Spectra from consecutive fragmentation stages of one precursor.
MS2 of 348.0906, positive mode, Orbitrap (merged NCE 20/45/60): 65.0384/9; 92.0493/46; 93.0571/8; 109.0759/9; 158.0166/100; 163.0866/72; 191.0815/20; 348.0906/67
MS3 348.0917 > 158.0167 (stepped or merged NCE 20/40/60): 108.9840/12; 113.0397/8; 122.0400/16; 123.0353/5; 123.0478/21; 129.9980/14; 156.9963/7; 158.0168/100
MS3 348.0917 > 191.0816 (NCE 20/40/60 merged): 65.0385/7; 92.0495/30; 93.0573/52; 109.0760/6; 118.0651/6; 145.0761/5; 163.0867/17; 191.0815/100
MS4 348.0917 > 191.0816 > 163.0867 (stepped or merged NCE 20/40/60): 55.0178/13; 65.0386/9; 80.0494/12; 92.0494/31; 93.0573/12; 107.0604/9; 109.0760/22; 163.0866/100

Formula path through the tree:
C17H16ClFN3O2+ -(C10H10N2O2)-> C7H6ClFN+
C17H16ClFN3O2+ -(C7H5ClFN)-> C10H11N2O2+ -(CO)-> C9H11N2O+
Which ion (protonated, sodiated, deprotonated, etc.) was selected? [M+H]+. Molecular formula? C17H15ClFN3O2. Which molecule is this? EiM08-09420. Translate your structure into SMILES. C1C(C(=O)NCc2cccnc2)CC(=O)N1c1ccc(Cl)c(F)c1.
